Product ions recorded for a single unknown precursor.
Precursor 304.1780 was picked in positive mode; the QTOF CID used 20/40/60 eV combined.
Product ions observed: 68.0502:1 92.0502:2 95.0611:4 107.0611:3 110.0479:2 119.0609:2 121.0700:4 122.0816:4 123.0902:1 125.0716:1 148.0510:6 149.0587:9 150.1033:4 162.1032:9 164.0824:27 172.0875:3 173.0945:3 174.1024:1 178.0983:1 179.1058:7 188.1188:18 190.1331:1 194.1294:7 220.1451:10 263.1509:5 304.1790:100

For [M+H]+ the neutral molecule weighs 304.1780 - 1.0073 = 303.1707.
Accurate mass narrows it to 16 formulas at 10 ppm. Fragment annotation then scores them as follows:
C10H24F3N5S +0.9 ppm, 40%
C15H21N5O2 +4.0 ppm, 96%
C10H19F2N9 -8.0 ppm, 85%
C12H22F5N3 -8.8 ppm, 48%
Most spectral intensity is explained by C15H21N5O2; it sits at +4.0 ppm with RDBE 8.
The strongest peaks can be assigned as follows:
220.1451 C12H18N3O+, loss of C3H4N2O
194.1294 C10H16N3O+, loss of C5H6N2O
188.1188 C11H14N3+, loss of C4H8N2O2
164.0824 C8H10N3O+, loss of C7H12N2O
162.1032 C9H12N3+, loss of C6H10N2O2
150.1033 C8H12N3+, loss of C7H10N2O2
148.0510 C7H6N3O+, loss of C8H16N2O
95.0611 C5H7N2+, loss of C10H15N3O2
We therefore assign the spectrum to COC1CC(c2nnc(C)o2)N(c2ccnc(C(C)C)n2)C1, a compound of formula C15H21N5O2.
